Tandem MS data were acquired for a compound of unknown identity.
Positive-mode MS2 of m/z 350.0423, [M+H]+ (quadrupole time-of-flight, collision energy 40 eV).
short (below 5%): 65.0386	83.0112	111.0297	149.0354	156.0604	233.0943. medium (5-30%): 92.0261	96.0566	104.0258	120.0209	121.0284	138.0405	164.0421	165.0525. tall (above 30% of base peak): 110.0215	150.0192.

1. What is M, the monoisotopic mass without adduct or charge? 349.0344
2. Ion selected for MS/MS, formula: C12H11F3N3O4S+
3. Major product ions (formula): 164.0421 C5H5F3N3+; 121.0284 C7H5O2+; 83.0112 C2H2F3+
4. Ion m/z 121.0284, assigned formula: C7H5O2+
5. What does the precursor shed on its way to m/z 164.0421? C7H6O4S
6. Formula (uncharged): C12H10F3N3O4S
7. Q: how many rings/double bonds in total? 8
8. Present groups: carboxylic acid; aniline nitrogen; sulfonamide; benzene ring; pyrazole; trifluoromethyl
9. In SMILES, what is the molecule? O=C(O)c1ccc(S(=O)(=O)Nc2cnn(CC(F)(F)F)c2)cc1
